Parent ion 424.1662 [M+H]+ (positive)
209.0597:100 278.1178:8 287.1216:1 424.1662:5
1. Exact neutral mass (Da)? 423.1583
2. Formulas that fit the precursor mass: C26H21N3O3 (+1.5 ppm), C20H22N7O2P (+3.9 ppm), C15H29ClF3N3O3S (+4.5 ppm); 85 CHNOPSFCl formulas within 5 ppm
3. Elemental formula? C26H21N3O3
4. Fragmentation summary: 278.1178 C18H16NO2+; 209.0597 C14H9O2+
5. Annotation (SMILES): O=C(c1ccccc1)c1ccccc1C(=O)N1CCC(Oc2cnc3ccccc3n2)C1
6. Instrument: Orbitrap ID-X
7. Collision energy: 20% (normalized)
